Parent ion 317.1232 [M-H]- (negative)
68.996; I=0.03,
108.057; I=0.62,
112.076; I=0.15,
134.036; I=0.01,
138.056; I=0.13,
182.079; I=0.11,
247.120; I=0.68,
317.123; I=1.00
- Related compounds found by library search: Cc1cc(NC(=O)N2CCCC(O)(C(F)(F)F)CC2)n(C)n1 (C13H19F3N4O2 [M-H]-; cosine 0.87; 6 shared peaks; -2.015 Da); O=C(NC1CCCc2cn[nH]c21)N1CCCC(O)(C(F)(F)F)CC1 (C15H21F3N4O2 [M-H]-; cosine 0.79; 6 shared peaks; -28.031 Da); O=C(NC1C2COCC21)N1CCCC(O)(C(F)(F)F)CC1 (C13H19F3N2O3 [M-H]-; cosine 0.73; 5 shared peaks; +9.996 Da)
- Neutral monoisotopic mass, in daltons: 318.1304
- Formula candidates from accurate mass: C13H17F3N4O2 (+0.4 ppm), C11H22N6OS2 (+2.6 ppm), C13H23ClN4OS (+7.4 ppm); 47 CHNOPSFCl formulas within 10 ppm
- Based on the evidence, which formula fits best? C13H17F3N4O2
- Identify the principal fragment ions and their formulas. 247.120 C12H15N4O2-; 112.076 C6H10NO-; 108.057 C5H6N3-
- SMILES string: Cc1nccc(NC(=O)N2CCCC(O)(C(F)(F)F)CC2)n1
- Instrument: Bruker timsTOF Pro 2
- Collision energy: 20 eV
- Collision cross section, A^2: 166.8
